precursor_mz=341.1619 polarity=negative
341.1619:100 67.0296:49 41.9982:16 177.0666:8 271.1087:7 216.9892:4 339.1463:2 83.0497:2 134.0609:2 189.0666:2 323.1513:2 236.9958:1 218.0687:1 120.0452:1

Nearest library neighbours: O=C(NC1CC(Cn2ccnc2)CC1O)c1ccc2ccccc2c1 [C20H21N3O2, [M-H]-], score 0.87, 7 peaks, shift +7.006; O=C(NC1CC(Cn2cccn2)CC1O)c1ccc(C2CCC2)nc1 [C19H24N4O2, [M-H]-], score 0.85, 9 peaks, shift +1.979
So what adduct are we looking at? [M-H]-
Candidate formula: C18H22N4O3
Formula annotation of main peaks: 177.0666 C9H9N2O2-, 67.0296 C3H3N2-, 41.9982 CNO-
Key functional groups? amide, alcohol, pyridine, pyrazole
Any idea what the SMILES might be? O=C(NC1CC(Cn2cccn2)CC1O)c1cnc2c(c1)CCCO2
Which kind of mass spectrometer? Orbitrap ID-X, MSn scans merged into one pseudo-MS2
CE: stepped or merged NCE 20/40/45/60
